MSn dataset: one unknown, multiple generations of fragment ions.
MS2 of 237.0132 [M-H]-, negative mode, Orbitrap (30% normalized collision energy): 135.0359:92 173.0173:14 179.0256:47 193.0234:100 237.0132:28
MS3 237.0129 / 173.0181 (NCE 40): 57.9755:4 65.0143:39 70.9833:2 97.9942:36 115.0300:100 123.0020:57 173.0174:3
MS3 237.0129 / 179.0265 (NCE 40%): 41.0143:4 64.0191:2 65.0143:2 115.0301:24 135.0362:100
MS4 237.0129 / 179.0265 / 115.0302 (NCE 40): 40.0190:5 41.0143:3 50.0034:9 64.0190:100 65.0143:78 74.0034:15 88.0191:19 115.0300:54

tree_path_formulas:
C10H6FN2O2S-, minus CHFO2 gives C9H5N2S-
C10H6FN2O2S-, minus C2H2S gives C8H4FN2O2-
Question: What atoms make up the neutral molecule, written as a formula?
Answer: C10H7FN2O2S
Question: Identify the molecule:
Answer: 2-fluoro-4-[(1,3-thiazol-2-yl)amino]benzoic acid
Question: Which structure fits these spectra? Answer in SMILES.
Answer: OC(=O)c1ccc(Nc2nccs2)cc1F
